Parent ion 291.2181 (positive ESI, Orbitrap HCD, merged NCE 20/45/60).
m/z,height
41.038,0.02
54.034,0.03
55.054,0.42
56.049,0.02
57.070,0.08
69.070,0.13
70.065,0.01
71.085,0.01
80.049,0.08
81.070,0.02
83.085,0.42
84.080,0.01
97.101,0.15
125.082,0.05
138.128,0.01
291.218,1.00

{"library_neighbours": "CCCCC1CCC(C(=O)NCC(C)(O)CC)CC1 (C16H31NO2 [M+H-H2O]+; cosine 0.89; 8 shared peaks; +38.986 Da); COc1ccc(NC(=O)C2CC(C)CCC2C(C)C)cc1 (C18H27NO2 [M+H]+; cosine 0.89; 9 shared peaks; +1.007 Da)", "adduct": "[M+H]+", "neutral_mass": "290.2107", "formula": "C16H26N4O", "smiles": "CCC(C(=O)N1CCn2nncc2C1)C1CCC(C)CC1"}
